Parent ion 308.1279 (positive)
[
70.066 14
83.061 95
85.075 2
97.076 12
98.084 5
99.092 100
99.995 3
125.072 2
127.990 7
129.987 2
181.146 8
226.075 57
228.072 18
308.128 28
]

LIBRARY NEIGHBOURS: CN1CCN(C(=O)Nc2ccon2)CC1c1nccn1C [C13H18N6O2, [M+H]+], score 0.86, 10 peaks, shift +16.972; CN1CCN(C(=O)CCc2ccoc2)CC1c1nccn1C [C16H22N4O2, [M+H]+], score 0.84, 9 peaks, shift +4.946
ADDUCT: [M+H]+
CANDIDATE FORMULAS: C10H19FN5O3P (-1.1 ppm), C14H18ClN5O (+2.1 ppm), C15H21N3S2 (+9.6 ppm); 39 CHNOPSFCl formulas within 10 ppm
FORMULA: C14H18ClN5O
SMILES: CN1CCN(C(=O)c2cc(Cl)c[nH]2)CC1c1nccn1C
INSTRUMENT: Bruker timsTOF Pro 2
COLLISION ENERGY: 20/40/60 eV combined
CCS: 169.0
